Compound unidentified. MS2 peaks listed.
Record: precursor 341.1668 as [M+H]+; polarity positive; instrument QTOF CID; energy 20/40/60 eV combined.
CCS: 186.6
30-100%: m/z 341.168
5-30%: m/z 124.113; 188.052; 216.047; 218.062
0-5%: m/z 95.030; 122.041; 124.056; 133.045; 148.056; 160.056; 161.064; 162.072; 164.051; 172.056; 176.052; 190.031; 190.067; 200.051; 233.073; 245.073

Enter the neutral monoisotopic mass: 340.1587. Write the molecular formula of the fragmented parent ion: C20H22FN2O2+. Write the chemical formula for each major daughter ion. 218.062 C12H9FNO2+, 216.047 C12H7FNO2+, 190.067 C11H9FNO+, 188.052 C11H7FNO+, 124.113 C8H14N+. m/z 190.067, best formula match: C11H9FNO+. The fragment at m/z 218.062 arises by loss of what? C8H13N. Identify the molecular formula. C20H21FN2O2. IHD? 11. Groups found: amide; benzene ring; pyridine; pyrrolidine; aryl fluoride. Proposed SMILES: O=C(c1ccc(=O)n(-c2ccc(F)cc2)c1)N1CCC2CCCCC21. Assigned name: 1-(4-fluorophenyl)-5-(octahydro-1H-indole-1-carbonyl)-1,2-dihydropyridin-2-one.
